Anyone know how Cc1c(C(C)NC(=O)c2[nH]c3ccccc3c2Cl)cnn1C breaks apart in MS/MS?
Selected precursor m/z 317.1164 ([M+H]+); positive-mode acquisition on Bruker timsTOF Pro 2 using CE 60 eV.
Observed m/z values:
# Abundant
150.0115 [C8H5ClN+]; 123.0932 [C7H11N2+]; 123.0007; 178.0067 [C9H5ClNO+]
# Less abundant
97.0774 [C5H9N2+]; 82.0670; 108.0693 [C6H8N2+]; 80.0508 [C5H6N+]; 107.0619; 95.0620 [C5H7N2+]
# Low abundance
81.0587; 94.0666 [C6H8N+]; 96.0822
